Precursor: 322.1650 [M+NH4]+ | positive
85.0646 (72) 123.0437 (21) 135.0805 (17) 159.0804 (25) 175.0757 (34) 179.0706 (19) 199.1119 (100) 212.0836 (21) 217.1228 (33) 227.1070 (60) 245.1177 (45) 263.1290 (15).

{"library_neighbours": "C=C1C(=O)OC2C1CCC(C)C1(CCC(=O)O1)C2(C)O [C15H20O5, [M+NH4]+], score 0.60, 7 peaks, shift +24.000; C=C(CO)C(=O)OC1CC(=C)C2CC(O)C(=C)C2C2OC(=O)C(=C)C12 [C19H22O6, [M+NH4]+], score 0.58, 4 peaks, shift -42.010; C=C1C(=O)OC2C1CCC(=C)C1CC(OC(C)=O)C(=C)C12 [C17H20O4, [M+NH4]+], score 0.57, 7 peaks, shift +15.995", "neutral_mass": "304.1311", "formula": "C17H20O5", "fragments": "227.1070 C15H15O2+; 199.1119 C14H15O+; 85.0646 C5H9O+", "class": "Naphthofurans", "np_class": "Terpenoids / Sesquiterpenoids / Eremophilane sesquiterpenoids", "name": "1,10-Epoxydecompositin", "smiles": "CC(=O)OC1c2c(C)coc2C(=O)C23OC2CCC(C)C13C", "main_family": "Asteraceae", "instrument": "Orbitrap ID-X", "collision_energy": "NCE 30%"}
